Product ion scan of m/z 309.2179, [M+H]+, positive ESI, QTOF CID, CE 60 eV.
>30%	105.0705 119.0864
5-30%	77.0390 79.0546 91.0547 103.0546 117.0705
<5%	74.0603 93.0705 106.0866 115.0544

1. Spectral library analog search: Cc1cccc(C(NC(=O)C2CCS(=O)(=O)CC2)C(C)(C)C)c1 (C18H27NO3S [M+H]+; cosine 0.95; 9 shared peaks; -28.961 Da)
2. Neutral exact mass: 308.2100
3. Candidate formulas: C14H29FN2O4 (-1.7 ppm), C17H28N2O3 (+2.0 ppm), C17H28F4 (-6.8 ppm), C15H27F3N2O (+10.0 ppm); 15 CHNOPSFCl formulas within 10 ppm
4. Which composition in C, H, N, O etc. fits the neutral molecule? C17H28N2O3
5. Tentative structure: N(CC(O)COC)C(=O)NC(c1ccccc1C)C(C)(C)C
